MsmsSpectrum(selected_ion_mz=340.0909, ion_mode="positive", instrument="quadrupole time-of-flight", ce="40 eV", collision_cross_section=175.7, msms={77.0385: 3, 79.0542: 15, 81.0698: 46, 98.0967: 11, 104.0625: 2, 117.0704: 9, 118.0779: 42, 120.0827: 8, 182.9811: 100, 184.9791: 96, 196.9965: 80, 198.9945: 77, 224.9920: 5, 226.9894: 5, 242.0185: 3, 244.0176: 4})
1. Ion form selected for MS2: [M+H]+
2. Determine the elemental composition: C16H22BrNO2
3. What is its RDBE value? 6
4. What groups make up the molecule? amide; alcohol; benzene ring; aryl bromide
5. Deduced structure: C(Cc1ccc(Br)c(C)c1)C(=O)NC1CCC(O)CC1
6. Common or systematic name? 3-(4-bromo-3-methylphenyl)-N-(4-hydroxycyclohexyl)propanamide
